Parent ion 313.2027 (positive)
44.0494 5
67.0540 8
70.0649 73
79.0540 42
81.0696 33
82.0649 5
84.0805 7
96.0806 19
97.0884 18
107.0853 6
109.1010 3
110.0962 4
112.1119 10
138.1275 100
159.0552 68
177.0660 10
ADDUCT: [M+H]+
NEUTRAL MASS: 312.1950
CANDIDATE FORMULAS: C18H24N4O (+1.3 ppm), C8H22F2N10O (+2.6 ppm), C8H25FN10S (-4.5 ppm); 10 CHNOPSFCl formulas within 5 ppm
FORMULA: C18H24N4O
PRECURSOR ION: C18H25N4O+
FRAGMENTS: 159.0552 C9H7N2O+, 138.1275 C9H16N+, 81.0696 C6H9+, 79.0540 C6H7+, 70.0649 C4H8N+
CLASS: Indazoles
SMILES: C1C(NC(=O)c2nn(C)c3ccccc23)CC2CCCC1N2C
NAME: granisetron
INSTRUMENT: Orbitrap ID-X
COLLISION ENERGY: 60% (normalized)
